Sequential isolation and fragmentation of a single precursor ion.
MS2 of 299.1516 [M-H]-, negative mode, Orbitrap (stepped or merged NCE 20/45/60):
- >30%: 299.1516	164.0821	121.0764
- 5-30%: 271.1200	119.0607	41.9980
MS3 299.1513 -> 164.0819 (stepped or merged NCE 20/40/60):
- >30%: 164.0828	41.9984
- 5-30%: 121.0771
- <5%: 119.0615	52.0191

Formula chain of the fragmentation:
C16H19N4O2- -(C8H9NO)-> C8H10N3O-
1. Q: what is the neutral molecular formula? C16H20N4O2
2. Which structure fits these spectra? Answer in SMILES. CCOc1ncccc1CNC(=O)c1n[nH]c2c1CCCC2
3. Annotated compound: N-[(2-ETHOXYPYRIDIN-3-YL)METHYL]-4,5,6,7-TETRAHYDRO-1H-INDAZOLE-3-CARBOXAMIDE
